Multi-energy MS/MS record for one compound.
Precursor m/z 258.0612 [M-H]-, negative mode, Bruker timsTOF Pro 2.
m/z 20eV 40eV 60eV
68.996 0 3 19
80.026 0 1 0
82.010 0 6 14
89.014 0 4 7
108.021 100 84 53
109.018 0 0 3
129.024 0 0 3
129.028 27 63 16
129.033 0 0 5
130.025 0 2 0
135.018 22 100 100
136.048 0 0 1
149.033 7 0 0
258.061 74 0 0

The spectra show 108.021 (C4H2N3O-) as the strongest signal at low energy, with 135.018 (C4H2F3N2-) taking its place at high energy.
Product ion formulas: 135.018 C4H2F3N2-, 108.021 C4H2N3O-, 68.996 CF3-
Which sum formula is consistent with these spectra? C9H8F3N5O
Write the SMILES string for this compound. O=C(Cn1ccc(C(F)(F)F)n1)Nc1cn[nH]c1
